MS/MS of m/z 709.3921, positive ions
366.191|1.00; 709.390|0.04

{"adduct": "[2M+Na]+", "formula": "C18H25N5O2", "fragments": "366.191 C18H25N5NaO2+", "rdbe": "9", "smiles": "CC(NC(=O)NCc1ccc(OC2CCCCC2)cc1)c1nc[nH]n1", "instrument": "Bruker timsTOF Pro 2", "collision_energy": "20/40/60 eV combined", "ccs": "270.2"}
